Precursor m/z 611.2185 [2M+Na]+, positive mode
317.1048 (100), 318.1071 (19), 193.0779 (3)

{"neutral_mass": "294.1150", "formula": "C13H18N4O2S", "rdbe": "7", "smiles": "Cc1cc(NC(=O)NC(C)(C)c2nc(C)c(C)s2)no1", "instrument": "Bruker timsTOF Pro 2", "collision_energy": "20 eV", "ccs": "260.8"}
